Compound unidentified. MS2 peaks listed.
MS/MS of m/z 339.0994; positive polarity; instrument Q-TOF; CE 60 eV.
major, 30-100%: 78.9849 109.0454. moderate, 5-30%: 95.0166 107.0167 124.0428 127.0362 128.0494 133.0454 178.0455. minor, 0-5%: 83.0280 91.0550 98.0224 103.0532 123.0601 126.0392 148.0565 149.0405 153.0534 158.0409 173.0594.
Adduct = [M+H]+
Formula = C13H17F3N2O3S
Smiles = CS(=O)(=O)CCNC(=O)NC(Cc1ccccc1)C(F)(F)F
